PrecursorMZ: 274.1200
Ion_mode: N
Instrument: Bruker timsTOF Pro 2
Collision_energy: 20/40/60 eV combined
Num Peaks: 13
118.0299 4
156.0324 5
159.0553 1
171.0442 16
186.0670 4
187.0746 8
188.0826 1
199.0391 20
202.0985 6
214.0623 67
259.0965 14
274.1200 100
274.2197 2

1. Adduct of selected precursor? [M-H]-
2. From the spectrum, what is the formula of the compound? C14H17N3O3
3. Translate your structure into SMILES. COCC(=O)Nc1cc(-c2cccc(OC)c2)nn1C
4. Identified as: 2-methoxy-N-[3-(3-methoxyphenyl)-1-methyl-1H-pyrazol-5-yl]acetamide
